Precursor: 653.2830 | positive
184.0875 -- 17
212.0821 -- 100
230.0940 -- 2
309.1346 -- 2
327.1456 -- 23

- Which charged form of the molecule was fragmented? [2M+H]+
- Formula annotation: C17H18N4O3
- Tentative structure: n1nc(C)ccc1Nc1cccc(C(=O)N2CCC(C(=O)O)C2)c1
- Record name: 1-{3-[(6-methylpyridazin-3-yl)amino]benzoyl}pyrrolidine-3-carboxylic acid
- Which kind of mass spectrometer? Bruker timsTOF Pro 2
- Energy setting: 60 eV
- Collision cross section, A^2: 238.9
